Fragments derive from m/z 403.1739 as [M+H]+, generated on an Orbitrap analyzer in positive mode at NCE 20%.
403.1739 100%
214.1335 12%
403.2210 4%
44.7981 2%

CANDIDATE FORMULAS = C21H21F3N4O (-0.3 ppm), C15H29ClF2N4O2S (-0.4 ppm), C18H30F4OS2 (-2.0 ppm), C17H28FN4O2PS (+2.9 ppm); 62 CHNOPSFCl formulas within 5 ppm
FORMULA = C21H21F3N4O
FRAGMENTS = 214.1335 C13H16N3+
SMILES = O=C(CN1CCC(c2nc3ccccc3[nH]2)CC1)Nc1ccccc1C(F)(F)F
